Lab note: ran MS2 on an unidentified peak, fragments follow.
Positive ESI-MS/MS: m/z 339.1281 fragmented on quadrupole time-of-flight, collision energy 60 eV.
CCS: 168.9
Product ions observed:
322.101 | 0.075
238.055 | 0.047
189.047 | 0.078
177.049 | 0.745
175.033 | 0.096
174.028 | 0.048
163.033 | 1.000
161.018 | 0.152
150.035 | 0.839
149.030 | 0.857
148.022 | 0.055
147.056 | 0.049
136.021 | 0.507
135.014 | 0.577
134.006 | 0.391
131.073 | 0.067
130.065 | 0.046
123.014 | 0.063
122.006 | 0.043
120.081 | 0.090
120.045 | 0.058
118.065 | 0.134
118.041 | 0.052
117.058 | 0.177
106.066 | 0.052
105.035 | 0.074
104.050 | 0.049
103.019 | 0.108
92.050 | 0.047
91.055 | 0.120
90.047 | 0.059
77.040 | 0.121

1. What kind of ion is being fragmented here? [M+H]+
2. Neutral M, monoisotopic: 338.1201
3. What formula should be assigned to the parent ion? C18H19N4OS+
4. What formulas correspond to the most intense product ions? 177.049 C9H9N2S+, 163.033 C8H7N2S+, 136.021 C7H6NS+, 135.014 C7H5NS+, 134.006 C7H4NS+
5. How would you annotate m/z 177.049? C9H9N2S+
6. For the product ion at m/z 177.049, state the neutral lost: C9H10N2O
7. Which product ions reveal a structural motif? 77.040 = phenyl
8. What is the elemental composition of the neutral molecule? C18H18N4OS
9. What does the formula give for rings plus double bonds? 12
10. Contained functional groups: amide; aniline nitrogen; benzene ring; pyridine; piperazine; thiophene
11. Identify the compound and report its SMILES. NC(=O)c1ccc(N2CCN(c3ccnc4ccsc34)CC2)cc1
